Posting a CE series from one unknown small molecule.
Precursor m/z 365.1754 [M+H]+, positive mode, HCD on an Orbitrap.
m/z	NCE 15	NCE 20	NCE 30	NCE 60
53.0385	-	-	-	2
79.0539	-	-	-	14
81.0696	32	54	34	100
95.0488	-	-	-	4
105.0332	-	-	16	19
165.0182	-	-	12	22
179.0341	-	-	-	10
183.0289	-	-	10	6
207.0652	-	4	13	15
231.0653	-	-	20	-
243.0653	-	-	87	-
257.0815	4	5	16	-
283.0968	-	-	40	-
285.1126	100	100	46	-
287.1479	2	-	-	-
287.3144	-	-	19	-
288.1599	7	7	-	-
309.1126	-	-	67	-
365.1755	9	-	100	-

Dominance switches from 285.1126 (C17H17O4+) to 81.0696 (C6H9+) across the collision energy range.
Key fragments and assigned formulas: 309.1126 C19H17O4+; 285.1126 C17H17O4+; 283.0968 C17H15O4+; 257.0815 C15H13O4+; 243.0653 C14H11O4+; 231.0653 C13H11O4+; 105.0332 C7H5O+; 81.0696 C6H9+. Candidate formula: C23H24O4. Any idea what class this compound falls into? Benzene and substituted derivatives / Benzophenones. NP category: Polyketides > Phloroglucinols. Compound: Clusiacyclol A. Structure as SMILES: c1ccc(C(=O)c2c(O)cc3c(c2O)C2C4C(CCC4(C)O3)C2(C)C)cc1. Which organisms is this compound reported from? Clusia multiflora.
